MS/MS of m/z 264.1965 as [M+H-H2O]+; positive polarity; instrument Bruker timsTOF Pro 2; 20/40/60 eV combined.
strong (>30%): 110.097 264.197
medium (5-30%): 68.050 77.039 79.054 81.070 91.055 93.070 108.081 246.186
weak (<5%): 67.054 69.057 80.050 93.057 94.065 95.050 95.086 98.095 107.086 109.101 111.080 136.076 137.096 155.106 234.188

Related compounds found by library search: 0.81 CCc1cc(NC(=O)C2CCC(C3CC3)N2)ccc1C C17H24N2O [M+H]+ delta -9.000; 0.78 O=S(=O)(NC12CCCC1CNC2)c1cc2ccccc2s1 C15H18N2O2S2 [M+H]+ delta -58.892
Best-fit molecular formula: C16H27NO3
Candidate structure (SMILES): O=C(CCCC1CCOCC1)N1CCC(O)(C2CC2)C1
